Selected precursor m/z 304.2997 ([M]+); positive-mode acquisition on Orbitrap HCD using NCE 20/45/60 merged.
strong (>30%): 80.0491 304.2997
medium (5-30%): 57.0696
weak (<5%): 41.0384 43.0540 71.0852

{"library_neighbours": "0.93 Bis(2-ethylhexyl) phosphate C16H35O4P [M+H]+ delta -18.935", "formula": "C21H38N+", "fragments": "80.0491 C5H6N+, 57.0696 C4H9+, 43.0540 C3H7+, 41.0384 C3H5+", "class": "Pyridines and derivatives / Pyridinium derivatives", "groups": "pyridine; long alkyl chain", "smiles": "CCCCCCCCCCCCCCCC[n+]1ccccc1", "name": "Cetylpyridinium"}
